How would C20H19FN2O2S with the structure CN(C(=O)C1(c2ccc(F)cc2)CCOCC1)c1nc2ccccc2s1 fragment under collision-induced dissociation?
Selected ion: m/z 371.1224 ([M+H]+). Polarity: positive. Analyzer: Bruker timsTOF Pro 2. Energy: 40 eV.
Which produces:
strong (>30%): 109.045 [C7H6F+] 121.045 [C8H6F+] 123.061 [C8H8F+] 135.061 [C9H8F+] 149.077 [C10H10F+] 165.049 179.087 [C11H12FO+]
medium (5-30%): 146.053 [C10H7F+] 151.056 [C9H8FO+] 161.077 [C11H10F+]
Collision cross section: 185.0
